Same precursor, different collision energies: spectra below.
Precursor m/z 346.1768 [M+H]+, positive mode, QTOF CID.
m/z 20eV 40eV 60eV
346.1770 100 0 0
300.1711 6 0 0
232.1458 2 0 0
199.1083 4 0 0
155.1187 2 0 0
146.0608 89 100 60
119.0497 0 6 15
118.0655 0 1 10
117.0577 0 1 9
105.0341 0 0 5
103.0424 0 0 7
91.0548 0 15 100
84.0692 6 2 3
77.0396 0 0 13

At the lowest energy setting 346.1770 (C18H24N3O4+) is the base peak; at the highest, 91.0548 (C7H7+) is.
{"fragments": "146.0608 C9H8NO+; 119.0497 C8H7O+; 91.0548 C7H7+; 77.0396 C6H5+", "formula": "C18H23N3O4", "smiles": "COc1ccc(CN2CCN(C3(C(=O)O)CCOC3)CC2)cc1C#N"}
